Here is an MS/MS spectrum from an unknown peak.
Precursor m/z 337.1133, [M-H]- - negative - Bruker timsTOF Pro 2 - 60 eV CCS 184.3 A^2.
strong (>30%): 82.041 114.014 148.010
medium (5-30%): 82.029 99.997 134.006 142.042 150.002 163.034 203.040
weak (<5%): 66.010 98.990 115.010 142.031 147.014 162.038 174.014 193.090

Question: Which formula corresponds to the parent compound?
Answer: C18H18N4OS
Question: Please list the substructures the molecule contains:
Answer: amide; benzene ring
Question: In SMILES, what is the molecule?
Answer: Cc1cc(C)cc(C(=O)Nc2ccccc2Sc2nncn2C)c1
